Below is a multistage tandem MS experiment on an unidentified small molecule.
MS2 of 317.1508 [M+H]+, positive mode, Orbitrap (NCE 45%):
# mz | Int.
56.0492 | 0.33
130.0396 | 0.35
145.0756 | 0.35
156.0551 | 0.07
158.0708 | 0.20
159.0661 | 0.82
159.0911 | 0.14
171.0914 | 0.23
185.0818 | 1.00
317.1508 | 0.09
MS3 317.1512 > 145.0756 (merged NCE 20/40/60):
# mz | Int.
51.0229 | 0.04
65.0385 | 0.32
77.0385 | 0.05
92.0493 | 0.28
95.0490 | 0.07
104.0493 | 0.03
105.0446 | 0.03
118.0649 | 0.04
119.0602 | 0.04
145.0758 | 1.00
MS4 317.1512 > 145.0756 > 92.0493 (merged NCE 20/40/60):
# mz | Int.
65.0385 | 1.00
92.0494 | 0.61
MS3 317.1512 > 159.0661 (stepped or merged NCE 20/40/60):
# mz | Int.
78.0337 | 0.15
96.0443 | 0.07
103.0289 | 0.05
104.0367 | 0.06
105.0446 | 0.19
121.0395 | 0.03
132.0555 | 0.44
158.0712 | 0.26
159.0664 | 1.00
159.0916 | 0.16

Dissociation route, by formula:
C18H17N6+ -(C9H8N4)-> C9H9N2+ -(C3H3N)-> C6H6N+
C18H17N6+ -(C10H10N2)-> C8H7N4+
Formula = C18H16N6
Smiles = Cc1nc2ccccc2n1C1CN(c2ncnc3ncccc23)C1
